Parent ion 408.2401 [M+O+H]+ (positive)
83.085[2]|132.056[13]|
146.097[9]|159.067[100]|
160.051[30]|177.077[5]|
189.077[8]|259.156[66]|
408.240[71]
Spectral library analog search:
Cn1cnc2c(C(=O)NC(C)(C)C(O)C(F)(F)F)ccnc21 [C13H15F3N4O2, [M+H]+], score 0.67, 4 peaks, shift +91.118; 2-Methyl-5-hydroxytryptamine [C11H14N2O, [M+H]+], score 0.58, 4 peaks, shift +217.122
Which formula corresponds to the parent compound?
C23H29N5O
Structure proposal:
Cn1cnc2c(C(=O)NC(CN3CCc4ccccc4C3)C(C)(C)C)ccnc21
Instrument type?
Bruker timsTOF Pro 2
CE:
stepped 20/40/60 eV
Collision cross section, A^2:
199.4
